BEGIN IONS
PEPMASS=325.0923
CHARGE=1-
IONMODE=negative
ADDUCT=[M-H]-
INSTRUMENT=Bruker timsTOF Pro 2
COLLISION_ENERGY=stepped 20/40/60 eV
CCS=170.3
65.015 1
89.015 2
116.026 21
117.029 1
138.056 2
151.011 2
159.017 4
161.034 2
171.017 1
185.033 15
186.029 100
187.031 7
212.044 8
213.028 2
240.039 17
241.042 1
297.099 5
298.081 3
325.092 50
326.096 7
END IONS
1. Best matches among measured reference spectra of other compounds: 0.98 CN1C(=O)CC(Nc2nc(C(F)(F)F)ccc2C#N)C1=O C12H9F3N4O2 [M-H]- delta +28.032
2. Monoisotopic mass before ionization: 326.0991
3. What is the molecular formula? C14H13F3N4O2
4. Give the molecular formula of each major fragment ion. 298.081 C13H11F3N3O2-; 297.099 C13H12F3N4O-; 240.039 C10H5F3N3O-; 212.044 C9H5F3N3-; 186.029 C7H3F3N3-; 185.033 C8H4F3N2-; 159.017 C6H2F3N2-; 116.026 C6H2N3-
5. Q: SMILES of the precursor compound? CC(C)N1C(=O)CC(Nc2nc(C(F)(F)F)ccc2C#N)C1=O
6. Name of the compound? 2-{[2,5-dioxo-1-(propan-2-yl)pyrrolidin-3-yl]amino}-6-(trifluoromethyl)pyridine-3-carbonitrile
